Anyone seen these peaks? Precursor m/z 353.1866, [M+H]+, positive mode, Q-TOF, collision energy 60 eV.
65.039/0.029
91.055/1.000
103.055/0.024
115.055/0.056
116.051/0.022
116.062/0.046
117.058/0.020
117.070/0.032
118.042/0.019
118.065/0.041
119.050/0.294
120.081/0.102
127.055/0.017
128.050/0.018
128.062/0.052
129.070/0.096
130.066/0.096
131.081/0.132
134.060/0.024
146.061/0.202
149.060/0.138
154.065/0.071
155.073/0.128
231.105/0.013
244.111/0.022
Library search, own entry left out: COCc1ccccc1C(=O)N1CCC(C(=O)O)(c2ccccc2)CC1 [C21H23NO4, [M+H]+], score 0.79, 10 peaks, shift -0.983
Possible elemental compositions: C14H24N8OS (-0.2 ppm), C21H24N2O3 (+1.8 ppm), C18H28ClF3O (+3.5 ppm), C16H30F2N2S2 (-7.2 ppm); 50 CHNOPSFCl formulas within 10 ppm
Determine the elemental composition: C21H24N2O3
Give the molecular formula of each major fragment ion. 155.073 C11H9N+, 149.060 C9H9O2+, 146.061 C9H8NO+, 119.050 C8H7O+, 91.055 C7H7+
From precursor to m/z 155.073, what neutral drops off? C10H16NO3
Candidate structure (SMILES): COCc1ccccc1C(=O)NCC1CC(=O)N(C)C1c1ccccc1
